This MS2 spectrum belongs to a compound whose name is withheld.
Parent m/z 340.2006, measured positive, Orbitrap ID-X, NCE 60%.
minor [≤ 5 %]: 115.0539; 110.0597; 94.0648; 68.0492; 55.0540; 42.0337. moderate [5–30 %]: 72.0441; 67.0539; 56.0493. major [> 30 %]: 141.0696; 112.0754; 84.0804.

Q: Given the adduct [M+H]+, what is the neutral mass? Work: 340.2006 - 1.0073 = 339.1933 Da.
Against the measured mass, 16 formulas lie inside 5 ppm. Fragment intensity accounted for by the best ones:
C13H22FN9O +0.6 ppm, 100%
C10H23F2N9O2 -2.8 ppm, 99%
C20H25N3O2 -4.0 ppm, 100%
Result: C20H25N3O2 (-4.0 ppm, RDBE 10). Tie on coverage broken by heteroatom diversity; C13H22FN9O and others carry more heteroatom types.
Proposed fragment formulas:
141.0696 C11H9+, loss of C9H17N3O2
112.0754 C6H10NO+, loss of C14H16N2O
84.0804 C5H10N+, loss of C15H16N2O2; tetrahydropyridinium (piperidine type)
72.0441 C3H6NO+, loss of C17H20N2O
56.0493 C3H6N+, loss of C17H20N2O2
Fragment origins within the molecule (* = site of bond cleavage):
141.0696 *Cc1cccc2ccccc12
84.0804 *C1CCN(*)CC1
72.0441 *C(=O)N(C)C
Final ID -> CN(C)C(=O)N1CCC(C(=O)NCc2cccc3ccccc23)CC1 | C20H25N3O2
